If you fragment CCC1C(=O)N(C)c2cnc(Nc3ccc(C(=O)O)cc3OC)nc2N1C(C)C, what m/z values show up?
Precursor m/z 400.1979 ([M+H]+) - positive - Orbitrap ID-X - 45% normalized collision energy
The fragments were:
282.135,4 C15H16N5O+
314.088,8 C14H12N5O4+
314.161,6 C16H20N5O2+
326.125,34 C16H16N5O3+
328.104,5 C15H14N5O4+
329.111,3 C15H15N5O4+
343.127,2 C16H17N5O4+
358.151,100 C17H20N5O4+
400.198,32 C20H26N5O4+
